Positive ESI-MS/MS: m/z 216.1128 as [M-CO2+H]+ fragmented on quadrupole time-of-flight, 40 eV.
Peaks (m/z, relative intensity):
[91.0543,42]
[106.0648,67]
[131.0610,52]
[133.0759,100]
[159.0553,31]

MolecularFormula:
C13H13N3O3
What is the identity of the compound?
4-[3-(4-methylphenyl)-1,2,4-oxadiazol-5-yl]-1,3-oxazinan-2-one
Tentative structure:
c1(C)ccc(-c2noc(C3CCOC(=O)N3)n2)cc1
